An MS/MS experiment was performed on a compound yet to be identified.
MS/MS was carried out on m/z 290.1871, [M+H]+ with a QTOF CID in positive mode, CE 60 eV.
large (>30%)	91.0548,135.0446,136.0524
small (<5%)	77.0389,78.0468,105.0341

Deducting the [M+H]+ adduct from the precursor gives 290.1871 - 1.0073 = 289.1798 Da.
Formula: C16H23N3O2, +2.8 ppm, RDBE 7 (one of 10 candidates at 10 ppm).
Key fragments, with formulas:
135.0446 C8H7O2+, loss of C8H17N3
91.0548 C7H7+, loss of C9H17N3O2; benzyl/tropylium
78.0468 C6H6+, loss of C10H18N3O2
77.0389 C6H5+, loss of C10H19N3O2; phenyl
With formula C16H23N3O2, the structure that explains the spectrum is COc1cccc(CNC(C)Cn2cc(C)cn2)c1OC.
